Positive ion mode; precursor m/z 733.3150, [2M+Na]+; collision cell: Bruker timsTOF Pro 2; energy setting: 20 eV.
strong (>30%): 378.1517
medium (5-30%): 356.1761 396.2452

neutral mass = 355.1644
formula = C18H21N5O3
precursor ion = C36H42N10NaO6+
